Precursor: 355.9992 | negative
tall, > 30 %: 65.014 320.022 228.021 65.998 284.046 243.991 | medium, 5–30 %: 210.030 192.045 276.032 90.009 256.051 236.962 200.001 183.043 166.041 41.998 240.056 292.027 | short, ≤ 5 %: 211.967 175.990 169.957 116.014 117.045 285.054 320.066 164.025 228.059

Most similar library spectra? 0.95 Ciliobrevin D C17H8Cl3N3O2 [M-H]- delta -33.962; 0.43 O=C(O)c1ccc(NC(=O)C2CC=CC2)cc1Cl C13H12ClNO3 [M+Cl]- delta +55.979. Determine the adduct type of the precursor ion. [M-H]-. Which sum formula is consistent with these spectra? C17H9Cl2N3O2. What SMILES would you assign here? N#CC(=C(O)c1ccc(Cl)cc1Cl)c1nc2ccccc2c(=O)[nH]1. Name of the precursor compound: Ciliobrevin A. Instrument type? Orbitrap ID-X. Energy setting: NCE 60%.
